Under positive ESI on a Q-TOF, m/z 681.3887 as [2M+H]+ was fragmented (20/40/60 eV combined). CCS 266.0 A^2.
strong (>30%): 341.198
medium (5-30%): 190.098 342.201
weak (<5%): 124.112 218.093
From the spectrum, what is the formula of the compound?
C19H24N4O2
Can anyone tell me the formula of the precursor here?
C38H49N8O4+
Compound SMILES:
Cc1cc(=O)c(-c2noc(C34CCCCC3NCC4)n2)c2n1CCC2
